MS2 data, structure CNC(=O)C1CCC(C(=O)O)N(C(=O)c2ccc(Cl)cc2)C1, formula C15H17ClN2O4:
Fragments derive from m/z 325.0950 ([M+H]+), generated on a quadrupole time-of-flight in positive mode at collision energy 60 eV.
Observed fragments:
111.000 (100, C6H4Cl+), 138.995 (45, C7H4ClO+), 139.007 (8), 75.023 (7, C6H3+), 82.066 (4, C5H8N+), 74.015 (3, C6H2+), 110.060 (3, C6H8NO+)
CCS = 169.7
